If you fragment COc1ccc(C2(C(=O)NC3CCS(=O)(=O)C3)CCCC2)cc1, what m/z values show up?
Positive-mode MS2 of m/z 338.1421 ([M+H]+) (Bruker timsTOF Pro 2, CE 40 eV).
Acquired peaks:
strong (>30%): 121.0650 [C8H9O+] 175.1121 [C12H15O+]
medium (5-30%): 144.0451 [C9H6NO+]
weak (<5%): 67.0546 [C5H7+] 116.0501 [C8H6N+]
Collision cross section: 178.8
